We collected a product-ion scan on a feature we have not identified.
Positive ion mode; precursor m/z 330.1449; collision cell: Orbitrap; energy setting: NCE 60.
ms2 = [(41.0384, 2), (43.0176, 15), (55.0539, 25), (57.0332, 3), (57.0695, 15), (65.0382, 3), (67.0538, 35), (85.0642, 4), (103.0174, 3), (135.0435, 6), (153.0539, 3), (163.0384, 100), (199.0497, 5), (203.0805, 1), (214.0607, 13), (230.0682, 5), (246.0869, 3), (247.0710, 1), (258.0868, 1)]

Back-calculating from [M+H]+, 330.1449 - 1.0073 yields a neutral mass of 329.1376 Da.
For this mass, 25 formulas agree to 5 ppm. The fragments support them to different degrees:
C17H19N3O4 +0.2 ppm, 100%
C12H20ClN7O2 +2.8 ppm, 100%
C10H16FN9O3 +4.9 ppm, 100%
Coverage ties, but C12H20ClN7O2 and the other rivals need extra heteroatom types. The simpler C17H19N3O4 is right (+0.2 ppm; RDBE 10).
Interpreting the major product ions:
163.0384 C9H7O3+, loss of C8H13N3O
67.0538 C5H7+, loss of C12H13N3O4
57.0695 C4H9+, loss of C13H11N3O4; butyl cation
55.0539 C4H7+, loss of C13H13N3O4
43.0176 C2H3O+, loss of C15H17N3O3
Identified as COC(=O)c1ccc(C(=O)Nc2cnn(C3CCOCC3)c2)cc1 (molecular formula C17H19N3O4).
